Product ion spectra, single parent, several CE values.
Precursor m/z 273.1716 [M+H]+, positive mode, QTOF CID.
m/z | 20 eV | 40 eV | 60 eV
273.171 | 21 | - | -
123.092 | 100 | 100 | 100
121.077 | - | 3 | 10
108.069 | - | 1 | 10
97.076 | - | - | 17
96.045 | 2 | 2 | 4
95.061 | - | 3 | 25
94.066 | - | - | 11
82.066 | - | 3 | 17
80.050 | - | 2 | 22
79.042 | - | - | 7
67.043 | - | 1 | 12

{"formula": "C15H20N4O", "smiles": "CCN(C(=O)C(C)n1nc(C)cc1C)c1ccncc1"}
